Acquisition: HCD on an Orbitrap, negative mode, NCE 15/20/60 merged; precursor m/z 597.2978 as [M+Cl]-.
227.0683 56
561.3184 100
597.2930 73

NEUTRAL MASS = 562.3268
FORMULA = C31H42N6O4
FRAGMENTS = 561.3184 C31H41N6O4-
NEUTRAL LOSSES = ClH (hydrogen chloride) to 561.3184
RDBE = 14
SMILES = CCN1C(C)(C)CC(Oc2ccc(C(=O)Nc3ccc(NC(=O)Nc4cc(C(C)(C)C)on4)cc3)nc2)CC1(C)C
